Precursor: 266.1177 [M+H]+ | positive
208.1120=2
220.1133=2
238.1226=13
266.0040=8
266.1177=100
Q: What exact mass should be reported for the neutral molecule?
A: 265.1103
Q: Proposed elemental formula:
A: C17H15NO2
Q: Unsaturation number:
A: 11
Q: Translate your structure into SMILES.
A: O=C1CC(N=C(c2ccccc2)c2ccccc2)CO1
Q: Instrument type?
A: Orbitrap ID-X
Q: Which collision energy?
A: 20% (normalized)
